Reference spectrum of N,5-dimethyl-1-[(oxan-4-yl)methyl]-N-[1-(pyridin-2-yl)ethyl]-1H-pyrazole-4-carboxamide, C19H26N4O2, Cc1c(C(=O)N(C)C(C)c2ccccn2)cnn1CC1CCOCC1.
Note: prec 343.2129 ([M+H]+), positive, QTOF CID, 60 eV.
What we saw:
small peaks (below 5%): 207.1120 [C11H15N2O2+], 176.1178 [C10H14N3+], 161.0946, 82.0290 [C4H4NO+], 77.0384 [C6H5+]
mid-size peaks (5-30%): 106.0655 [C7H8N+], 95.0240, 81.0698 [C6H9+], 79.0542 [C6H7+], 69.0700 [C5H9+]
big peaks (above 30% of base peak): 109.0398 [C5H5N2O+], 99.0805 [C6H11O+]
CCS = 190.7
